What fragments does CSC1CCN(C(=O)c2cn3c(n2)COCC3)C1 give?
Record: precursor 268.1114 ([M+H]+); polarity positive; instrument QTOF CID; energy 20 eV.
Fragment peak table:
pic 268.1120 / 999
pic 151.0506 / 859
pic 220.1089 / 244
pic 101.0423 / 235
pic 180.0778 / 169
